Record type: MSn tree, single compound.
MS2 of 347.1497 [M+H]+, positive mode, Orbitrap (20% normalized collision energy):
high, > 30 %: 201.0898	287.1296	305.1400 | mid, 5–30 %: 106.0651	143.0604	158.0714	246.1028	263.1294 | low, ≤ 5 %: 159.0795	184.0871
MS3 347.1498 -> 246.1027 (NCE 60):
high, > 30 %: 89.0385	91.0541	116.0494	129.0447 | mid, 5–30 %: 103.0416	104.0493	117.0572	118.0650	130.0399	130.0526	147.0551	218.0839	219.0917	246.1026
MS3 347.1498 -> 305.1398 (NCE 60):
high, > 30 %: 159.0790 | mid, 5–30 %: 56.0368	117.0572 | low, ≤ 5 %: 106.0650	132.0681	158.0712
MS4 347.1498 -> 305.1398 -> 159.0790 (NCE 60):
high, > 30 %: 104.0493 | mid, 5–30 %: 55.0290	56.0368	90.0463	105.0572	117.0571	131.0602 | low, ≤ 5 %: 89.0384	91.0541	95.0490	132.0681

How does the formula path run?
C20H19N4O2+ -(C4H7NO2)-> C16H12N3+
C20H19N4O2+ -(C2H2O)-> C18H17N4O+ -(C9H8NO)-> C9H9N3+
{"formula": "C20H18N4O2", "smiles": "CC(=O)N1c2nc(-c3ccccc3)cn2N(C(C)=O)C1c1ccccc1"}
